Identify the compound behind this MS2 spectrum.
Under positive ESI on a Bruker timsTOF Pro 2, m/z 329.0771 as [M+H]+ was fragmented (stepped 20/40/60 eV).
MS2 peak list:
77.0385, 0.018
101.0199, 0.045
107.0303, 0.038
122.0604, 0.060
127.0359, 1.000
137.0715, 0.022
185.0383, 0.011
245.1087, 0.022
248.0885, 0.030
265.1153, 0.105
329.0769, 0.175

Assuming [M+H]+, what neutral mass results? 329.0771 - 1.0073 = 328.0698 Da.
formula_candidates=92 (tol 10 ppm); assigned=C14H14F2N2O3S; error=+1.5 ppm; rdbe=8
Key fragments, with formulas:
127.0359 C7H5F2+, loss of C7H10N2O3S
122.0604 C7H8NO+, loss of C7H7F2NO2S
Which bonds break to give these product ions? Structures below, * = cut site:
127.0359 *Cc1c(F)cccc1F
122.0604 *Cc1cccc(OC)n1
The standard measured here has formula C14H14F2N2O3S and structure COc1cccc(CNS(=O)(=O)Cc2c(F)cccc2F)n1.
